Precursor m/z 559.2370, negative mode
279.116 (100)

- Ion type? [2M-H]-
- Formula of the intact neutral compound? C14H17FN2O3
- Which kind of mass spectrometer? Bruker timsTOF Pro 2
- Collision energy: 20 eV
- CCS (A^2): 226.6
